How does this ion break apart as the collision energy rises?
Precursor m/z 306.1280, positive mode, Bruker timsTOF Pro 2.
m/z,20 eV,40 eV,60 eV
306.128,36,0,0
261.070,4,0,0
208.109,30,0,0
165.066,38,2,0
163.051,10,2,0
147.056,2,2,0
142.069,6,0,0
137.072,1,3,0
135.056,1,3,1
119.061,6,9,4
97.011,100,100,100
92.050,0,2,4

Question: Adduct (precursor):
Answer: [M+H]+
Question: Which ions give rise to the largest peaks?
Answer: 208.109 C10H14N3O2+, 165.066 C8H9N2O2+, 163.051 C8H7N2O2+, 97.011 C5H5S+
Question: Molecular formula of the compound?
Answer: C15H19N3O2S
Question: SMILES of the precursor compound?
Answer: CCN(Cc1cccs1)C(=O)c1c[nH]nc1C1CCOC1
